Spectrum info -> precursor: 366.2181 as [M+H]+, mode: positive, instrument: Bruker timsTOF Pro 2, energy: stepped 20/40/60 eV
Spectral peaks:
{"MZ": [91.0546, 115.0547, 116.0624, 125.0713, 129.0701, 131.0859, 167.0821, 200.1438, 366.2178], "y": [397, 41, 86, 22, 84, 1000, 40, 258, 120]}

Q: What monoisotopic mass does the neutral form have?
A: 365.2103
Q: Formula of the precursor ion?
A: C22H28N3O2+
Q: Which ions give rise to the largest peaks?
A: 200.1438 C14H18N+, 167.0821 C8H11N2O2+, 131.0859 C10H11+, 129.0701 C10H9+, 116.0624 C9H8+, 115.0547 C9H7+, 91.0546 C7H7+
Q: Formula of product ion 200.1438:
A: C14H18N+
Q: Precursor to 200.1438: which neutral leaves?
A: C8H10N2O2
Q: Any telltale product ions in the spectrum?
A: 91.0546 = benzyl/tropylium
Q: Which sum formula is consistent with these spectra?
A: C22H27N3O2
Q: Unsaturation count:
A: 11
Q: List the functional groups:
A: amide, tertiary amine, benzene ring, pyridine, pyrrolidine
Q: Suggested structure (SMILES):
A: CC(=O)NCc1cc(OC2CCN(CC(C)=Cc3ccccc3)C2)ccn1
